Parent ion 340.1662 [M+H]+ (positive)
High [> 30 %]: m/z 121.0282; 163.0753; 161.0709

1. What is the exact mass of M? 339.1583
2. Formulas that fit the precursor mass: C19H21N3O3 (+1.9 ppm), C9H22FN9O2S (-3.5 ppm), C7H21F4N9S (+3.7 ppm), C14H22ClN7O (+4.4 ppm), C13H23F2N3O5 (-4.9 ppm); 23 CHNOPSFCl formulas within 5 ppm
3. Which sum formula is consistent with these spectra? C19H21N3O3
4. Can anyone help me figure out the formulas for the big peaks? 163.0753 C10H11O2+; 161.0709 C9H9N2O+; 121.0282 C7H5O2+
5. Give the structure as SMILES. CC(C)Oc1ccc(C(=O)NCc2cc(-c3ccco3)n(C)n2)cc1
6. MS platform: Orbitrap ID-X
7. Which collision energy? NCE 30
